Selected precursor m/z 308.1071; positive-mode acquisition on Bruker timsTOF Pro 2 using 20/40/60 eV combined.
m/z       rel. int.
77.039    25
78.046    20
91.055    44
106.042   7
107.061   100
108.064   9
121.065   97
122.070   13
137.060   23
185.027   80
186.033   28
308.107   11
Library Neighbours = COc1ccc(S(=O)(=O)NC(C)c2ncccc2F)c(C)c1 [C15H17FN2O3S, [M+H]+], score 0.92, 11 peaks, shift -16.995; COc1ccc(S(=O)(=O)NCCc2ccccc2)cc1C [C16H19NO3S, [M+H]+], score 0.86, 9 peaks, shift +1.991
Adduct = [M+H]+
Neutral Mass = 307.0991
Formula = C14H17N3O3S
Precursor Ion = C14H18N3O3S+
Fragments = 185.027 C8H9O3S+, 121.065 C8H9O+, 107.061 C6H7N2+
Smiles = COc1ccc(S(=O)(=O)NC(C)c2cnccn2)c(C)c1
